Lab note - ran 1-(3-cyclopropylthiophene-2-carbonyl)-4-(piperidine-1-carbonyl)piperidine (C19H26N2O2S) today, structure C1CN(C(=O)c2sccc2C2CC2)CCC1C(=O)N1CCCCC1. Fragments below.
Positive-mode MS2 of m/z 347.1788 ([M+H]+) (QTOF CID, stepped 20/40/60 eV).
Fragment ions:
30-100%: 123.0268 151.0218 347.1796
5-30%: 79.0544 112.0762 223.1450 262.0904
0-5%: 77.0389
Collision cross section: 183.5
